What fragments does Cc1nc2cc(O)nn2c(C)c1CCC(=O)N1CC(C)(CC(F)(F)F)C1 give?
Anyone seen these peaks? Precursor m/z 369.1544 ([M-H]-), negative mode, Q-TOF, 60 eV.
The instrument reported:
174.0683[1.00]
134.0613[1.00]
146.0731[0.70]
162.0668[0.43]
161.0712[0.25]
119.0623[0.20]
107.0622[0.17]
107.0503[0.14]
92.0501[0.10]
118.0646[0.09]
105.0349[0.08]
107.0672[0.08]
188.0807[0.07]
106.0669[0.07]
161.0767[0.07]
104.0514[0.06]
Collision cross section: 181.0
